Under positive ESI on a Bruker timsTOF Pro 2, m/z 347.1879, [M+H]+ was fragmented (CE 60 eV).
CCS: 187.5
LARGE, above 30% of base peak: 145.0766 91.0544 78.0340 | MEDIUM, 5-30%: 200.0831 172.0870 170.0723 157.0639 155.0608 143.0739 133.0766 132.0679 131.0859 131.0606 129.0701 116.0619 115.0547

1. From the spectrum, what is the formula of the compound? C21H22N4O
2. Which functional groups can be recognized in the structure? amide; benzene ring; pyridine; pyrrolidine; pyrazole
3. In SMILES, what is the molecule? c1ccc(-n2ncc(C(=O)N3CCC(c4ccccc4)C3)c2CC)nc1
